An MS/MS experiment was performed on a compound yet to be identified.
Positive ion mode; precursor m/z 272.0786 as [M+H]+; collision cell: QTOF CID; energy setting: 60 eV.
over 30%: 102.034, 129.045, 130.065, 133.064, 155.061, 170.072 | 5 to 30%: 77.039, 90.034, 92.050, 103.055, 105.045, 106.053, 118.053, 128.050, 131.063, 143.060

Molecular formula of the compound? C12H9N5O3. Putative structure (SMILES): O=C(O)C12CCC(=O)N1c1ccccc1-c1nnnn12.
